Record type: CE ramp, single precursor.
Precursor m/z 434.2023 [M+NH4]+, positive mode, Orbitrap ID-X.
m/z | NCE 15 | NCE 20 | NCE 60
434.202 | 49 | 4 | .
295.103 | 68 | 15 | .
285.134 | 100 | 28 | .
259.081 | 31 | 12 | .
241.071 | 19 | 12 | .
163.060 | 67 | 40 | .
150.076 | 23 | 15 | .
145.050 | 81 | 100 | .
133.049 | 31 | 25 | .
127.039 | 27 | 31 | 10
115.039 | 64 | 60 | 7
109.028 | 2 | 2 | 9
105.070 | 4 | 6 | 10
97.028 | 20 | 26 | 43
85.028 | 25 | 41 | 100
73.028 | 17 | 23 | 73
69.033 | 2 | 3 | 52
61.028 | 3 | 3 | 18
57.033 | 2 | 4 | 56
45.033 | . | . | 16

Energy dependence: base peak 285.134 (C14H21O6+) at low CE -> 85.028 (C4H5O2+) at high CE.
{"fragments": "295.103 C11H19O9+; 285.134 C14H21O6+; 259.081 C11H15O7+; 241.071 C11H13O6+; 163.060 C6H11O5+; 145.050 C6H9O4+; 133.049 C5H9O4+; 127.039 C6H7O3+", "formula": "C19H28O10", "class": "Organooxygen compounds / Carbohydrates and carbohydrate conjugates", "smiles": "c1cccc(CCOC2OC(CO)C(O)C(O)C2OC2OCC(O)C(O)C2O)c1"}
